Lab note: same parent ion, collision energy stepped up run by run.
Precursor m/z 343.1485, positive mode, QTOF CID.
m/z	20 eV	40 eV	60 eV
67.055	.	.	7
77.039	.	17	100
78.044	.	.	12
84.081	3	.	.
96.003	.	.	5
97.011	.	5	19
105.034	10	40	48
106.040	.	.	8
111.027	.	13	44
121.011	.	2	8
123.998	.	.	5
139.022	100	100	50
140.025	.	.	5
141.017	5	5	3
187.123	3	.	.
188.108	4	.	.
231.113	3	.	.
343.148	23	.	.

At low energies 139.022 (C7H7OS+) dominates the spectrum; 77.039 (C6H5+) does so at high energies.
- Precursor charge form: [M+H]+
- Which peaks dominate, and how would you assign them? 139.022 C7H7OS+, 111.027 C6H7S+, 105.034 C7H5O+, 97.011 C5H5S+, 77.039 C6H5+
- What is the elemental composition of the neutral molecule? C19H22N2O2S
- Predicted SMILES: c1csc(C(=O)NC2CCN(C(=O)c3ccccc3)CC2)c1CC
- What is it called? N-(1-benzoylpiperidin-4-yl)-3-ethylthiophene-2-carboxamide
